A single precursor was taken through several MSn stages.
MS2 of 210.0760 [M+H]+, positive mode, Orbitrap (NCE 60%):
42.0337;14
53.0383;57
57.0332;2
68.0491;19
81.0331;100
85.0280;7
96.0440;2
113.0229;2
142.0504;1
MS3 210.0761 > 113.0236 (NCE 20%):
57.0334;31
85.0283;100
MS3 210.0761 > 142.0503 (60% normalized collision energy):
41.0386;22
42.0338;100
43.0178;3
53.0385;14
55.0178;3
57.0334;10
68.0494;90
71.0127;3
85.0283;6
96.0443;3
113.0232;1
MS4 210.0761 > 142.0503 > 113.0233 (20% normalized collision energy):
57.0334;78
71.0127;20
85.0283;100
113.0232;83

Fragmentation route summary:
C10H12NO4+ -(C5H7NO)-> C5H5O3+
C10H12NO4+ -(C4H4O)-> C6H8NO3+ -(CH3N)-> C5H5O3+
Formula	C10H11NO4
Smiles	C1C(C(=O)O)CC(=O)N1Cc1ccco1
